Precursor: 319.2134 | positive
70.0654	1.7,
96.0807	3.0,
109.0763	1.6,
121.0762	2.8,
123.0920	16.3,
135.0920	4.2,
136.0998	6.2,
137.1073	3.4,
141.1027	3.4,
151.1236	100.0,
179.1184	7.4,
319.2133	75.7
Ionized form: [M+H]+. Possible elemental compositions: C17H26N4O2 (+1.7 ppm), C14H27FN4O3 (-1.9 ppm), C14H30N4O2S (-8.9 ppm); 13 CHNOPSFCl formulas within 10 ppm. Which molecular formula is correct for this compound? C17H26N4O2. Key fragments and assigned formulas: 179.1184 C10H15N2O+, 151.1236 C9H15N2+, 141.1027 C7H13N2O+, 137.1073 C8H13N2+, 136.0998 C8H12N2+, 135.0920 C8H11N2+, 123.0920 C7H11N2+, 96.0807 C6H10N+. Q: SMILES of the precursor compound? CCc1nn(C)c(CC)c1CC(=O)N1CCCC2C(=O)NCC21. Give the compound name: (4aR,7aS)-1-[2-(3,5-diethyl-1-methyl-1H-pyrazol-4-yl)acetyl]-octahydro-1H-pyrrolo[3,4-b]pyridin-5-one. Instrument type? Bruker timsTOF Pro 2. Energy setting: 20/40/60 eV combined. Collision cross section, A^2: 183.7.
